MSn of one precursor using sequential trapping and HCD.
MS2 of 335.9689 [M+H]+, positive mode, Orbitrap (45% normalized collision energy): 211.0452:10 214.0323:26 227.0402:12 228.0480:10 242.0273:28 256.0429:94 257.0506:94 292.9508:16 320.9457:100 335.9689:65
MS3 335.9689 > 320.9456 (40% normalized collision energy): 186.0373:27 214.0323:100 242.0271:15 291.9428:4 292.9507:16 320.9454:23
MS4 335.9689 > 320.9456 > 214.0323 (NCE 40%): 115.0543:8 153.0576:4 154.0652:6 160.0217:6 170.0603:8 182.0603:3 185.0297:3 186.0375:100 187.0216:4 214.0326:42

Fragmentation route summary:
C14H11BrNO2S+ -(CH3)-> C13H8BrNO2S+ -(CBrO)-> C12H8NOS+
Which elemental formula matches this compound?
C14H10BrNO2S
What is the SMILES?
COc1cc(-c2nc3ccccc3s2)cc(Br)c1O
